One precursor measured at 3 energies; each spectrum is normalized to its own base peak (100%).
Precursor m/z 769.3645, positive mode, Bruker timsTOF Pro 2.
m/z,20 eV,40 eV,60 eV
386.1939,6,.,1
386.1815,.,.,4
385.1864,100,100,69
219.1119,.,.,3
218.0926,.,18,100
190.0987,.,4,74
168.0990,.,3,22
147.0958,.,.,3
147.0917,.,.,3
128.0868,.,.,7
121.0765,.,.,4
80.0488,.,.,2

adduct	[2M+H]+
fragments	218.0926 C11H12N3O2+
formula	C18H23F3N4O2
smiles	N1(C(=O)C2CCN(c3oc(C)nc3C#N)CC2)CCC(C(F)(F)F)C1(C)C
